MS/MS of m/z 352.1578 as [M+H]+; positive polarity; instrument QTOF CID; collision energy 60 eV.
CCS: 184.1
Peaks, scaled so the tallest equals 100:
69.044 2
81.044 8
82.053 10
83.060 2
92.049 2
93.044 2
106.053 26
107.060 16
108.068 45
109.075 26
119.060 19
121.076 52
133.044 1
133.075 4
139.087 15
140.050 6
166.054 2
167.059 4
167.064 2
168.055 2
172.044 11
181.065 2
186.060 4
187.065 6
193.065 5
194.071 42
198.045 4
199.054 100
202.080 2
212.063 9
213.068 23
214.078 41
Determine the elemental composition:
C19H18FN5O
Which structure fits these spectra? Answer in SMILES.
Cc1cc(F)cc2c(NCC3CCOC3c3ncc[nH]3)c(C#N)cnc12
